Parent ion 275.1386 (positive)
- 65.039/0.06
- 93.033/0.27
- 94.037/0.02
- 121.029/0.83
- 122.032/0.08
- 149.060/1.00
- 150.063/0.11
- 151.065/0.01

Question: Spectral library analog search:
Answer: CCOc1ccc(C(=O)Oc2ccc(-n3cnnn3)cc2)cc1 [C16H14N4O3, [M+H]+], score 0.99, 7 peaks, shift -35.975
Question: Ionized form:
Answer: [M+H]+
Question: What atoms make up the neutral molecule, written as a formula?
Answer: C15H18N2O3
Question: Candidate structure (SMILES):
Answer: CCOc1ccc(C(=O)N(C)Cc2cc(C)on2)cc1
Question: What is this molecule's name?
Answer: 4-ethoxy-N-methyl-N-[(5-methyl-1,2-oxazol-3-yl)methyl]benzamide
Question: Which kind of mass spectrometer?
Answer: Bruker timsTOF Pro 2
Question: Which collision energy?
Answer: stepped 20/40/60 eV
Question: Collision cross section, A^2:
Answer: 164.1
